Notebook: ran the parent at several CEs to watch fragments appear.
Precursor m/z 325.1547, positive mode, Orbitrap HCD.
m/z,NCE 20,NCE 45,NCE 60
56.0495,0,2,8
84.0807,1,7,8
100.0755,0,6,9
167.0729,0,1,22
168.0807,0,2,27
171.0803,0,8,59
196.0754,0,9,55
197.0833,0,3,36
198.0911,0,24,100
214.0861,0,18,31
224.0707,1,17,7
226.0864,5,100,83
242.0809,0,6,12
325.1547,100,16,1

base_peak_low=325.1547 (C19H21N2O3+); base_peak_high=198.0911 (C13H12NO+)
adduct	[M+H]+
fragments	226.0864 C14H12NO2+; 224.0707 C14H10NO2+; 198.0911 C13H12NO+; 197.0833 C13H11NO+; 196.0754 C13H10NO+; 168.0807 C12H10N+; 167.0729 C12H9N+
formula	C19H20N2O3
smiles	O=C(c1cncc(-c2ccc3c(c2)CCO3)c1)N1CCCC1CO
